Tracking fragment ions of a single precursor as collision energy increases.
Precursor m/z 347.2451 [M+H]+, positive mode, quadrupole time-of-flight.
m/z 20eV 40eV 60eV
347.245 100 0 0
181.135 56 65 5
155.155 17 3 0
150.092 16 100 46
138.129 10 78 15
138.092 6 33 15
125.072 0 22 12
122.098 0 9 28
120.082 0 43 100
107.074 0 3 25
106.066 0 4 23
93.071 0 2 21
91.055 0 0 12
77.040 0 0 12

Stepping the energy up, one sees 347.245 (C19H31N4O2+) lose its lead to 120.082 (C8H10N+).
Q: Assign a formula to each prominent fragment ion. 181.135 C10H17N2O+; 155.155 C9H19N2+; 150.092 C9H12NO+; 138.129 C9H16N+; 138.092 C8H12NO+; 125.072 C6H9N2O+; 122.098 C8H12N+; 120.082 C8H10N+. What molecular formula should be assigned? C19H30N4O2. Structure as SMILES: O(C)c1nc(C)cc(C)c1CNC(=O)NC1CCN(CC(=C)C)CC1.
